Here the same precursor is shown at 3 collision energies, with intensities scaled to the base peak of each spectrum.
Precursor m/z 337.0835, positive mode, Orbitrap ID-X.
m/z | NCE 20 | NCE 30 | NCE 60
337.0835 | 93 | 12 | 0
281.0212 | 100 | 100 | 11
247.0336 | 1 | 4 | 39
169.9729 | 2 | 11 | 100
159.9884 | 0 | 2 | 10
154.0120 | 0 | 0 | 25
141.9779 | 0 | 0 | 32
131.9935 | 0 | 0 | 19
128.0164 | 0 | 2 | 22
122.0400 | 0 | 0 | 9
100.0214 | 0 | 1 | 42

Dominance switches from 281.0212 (C12H10FN2OS2+) to 169.9729 (C6H4NOS2+) across the collision energy range.
1. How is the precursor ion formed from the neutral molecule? [M+H]+
2. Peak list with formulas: 281.0212 C12H10FN2OS2+; 247.0336 C12H8FN2OS+; 169.9729 C6H4NOS2+
3. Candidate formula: C16H17FN2OS2
4. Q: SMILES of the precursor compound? CCC(C)Sc1nc2c(c(=O)n1-c1ccc(F)cc1)SCC2
